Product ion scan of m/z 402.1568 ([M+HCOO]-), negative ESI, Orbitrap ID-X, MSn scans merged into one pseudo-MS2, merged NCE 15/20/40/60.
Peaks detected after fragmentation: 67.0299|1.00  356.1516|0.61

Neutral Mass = 357.1590
Formula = C21H19N5O
Fragments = 356.1516 C21H18N5O-; 67.0299 C3H3N2-
Smiles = O=C(Nc1ccc(Cn2ccnc2)cc1)c1cccc(Cn2ccnc2)c1
